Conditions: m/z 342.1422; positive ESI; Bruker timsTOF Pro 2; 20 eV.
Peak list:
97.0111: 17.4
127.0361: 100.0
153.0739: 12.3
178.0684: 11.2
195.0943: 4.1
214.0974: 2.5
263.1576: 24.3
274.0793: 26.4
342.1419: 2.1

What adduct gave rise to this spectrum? [M+H]+
Which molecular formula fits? C19H17F2N3O
What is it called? 5-cyano-N-cyclopentyl-N-[(2,5-difluorophenyl)methyl]pyridine-2-carboxamide
In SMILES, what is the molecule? C1CCCC1N(Cc1cc(F)ccc1F)C(=O)c1ccc(C#N)cn1
